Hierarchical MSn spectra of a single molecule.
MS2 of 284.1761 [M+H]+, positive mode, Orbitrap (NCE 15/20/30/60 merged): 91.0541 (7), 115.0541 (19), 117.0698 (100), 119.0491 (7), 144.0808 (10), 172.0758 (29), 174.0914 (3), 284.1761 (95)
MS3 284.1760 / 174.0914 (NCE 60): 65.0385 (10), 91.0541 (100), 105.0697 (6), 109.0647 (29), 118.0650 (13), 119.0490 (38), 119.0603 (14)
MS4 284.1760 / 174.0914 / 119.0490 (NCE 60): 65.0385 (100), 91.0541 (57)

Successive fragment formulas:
C17H22N3O+, minus C6H10N2 gives C11H12NO+, minus C3H5N gives C8H7O+
Best-fit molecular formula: C17H21N3O. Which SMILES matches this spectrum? Cc1ccc(-c2nc(CN3CC4CNCC4C3)co2)cc1.
